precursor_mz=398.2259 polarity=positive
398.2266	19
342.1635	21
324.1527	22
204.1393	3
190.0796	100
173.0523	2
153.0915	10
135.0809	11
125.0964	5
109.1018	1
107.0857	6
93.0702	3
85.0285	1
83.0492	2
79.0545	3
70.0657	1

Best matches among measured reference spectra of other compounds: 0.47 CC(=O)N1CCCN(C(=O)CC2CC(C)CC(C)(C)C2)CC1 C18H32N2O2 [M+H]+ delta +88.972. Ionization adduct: [M+H]+. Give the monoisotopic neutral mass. 397.2177. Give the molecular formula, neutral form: C20H29F2N3O3. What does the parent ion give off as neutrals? C4H8 (butene) to 342.1635. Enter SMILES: C12(CCC1)C(CC(=O)NC1(c3noc(C(F)F)n3)CCC1)CC2OC(C)(C)C. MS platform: Bruker timsTOF Pro 2. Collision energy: 20 eV. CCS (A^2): 200.5.
